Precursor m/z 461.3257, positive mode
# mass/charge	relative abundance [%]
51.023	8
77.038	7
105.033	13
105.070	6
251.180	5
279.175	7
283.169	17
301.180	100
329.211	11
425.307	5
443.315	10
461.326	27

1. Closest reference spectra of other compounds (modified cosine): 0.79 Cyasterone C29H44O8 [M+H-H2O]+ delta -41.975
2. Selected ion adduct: [M+H-H2O]+
3. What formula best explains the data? C28H46O6
4. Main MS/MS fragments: 443.315 C28H43O4+; 329.211 C21H29O3+; 301.180 C19H25O3+; 283.169 C19H23O2+; 105.033 C7H5O+
5. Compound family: Lipids and lipid-like molecules > Steroids and steroid derivatives > Bile acids, alcohols and derivatives
6. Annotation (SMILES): CC(C)C(C)CC(O)C(C)(O)C1CCC2(O)C3=CC(=O)C4CC(O)C(O)CC4(C)C3CCC12C
7. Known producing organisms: Polyporus umbellatus
8. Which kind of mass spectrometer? Orbitrap ID-X, MSn scans merged into one pseudo-MS2
9. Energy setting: merged NCE 20/30/40/60
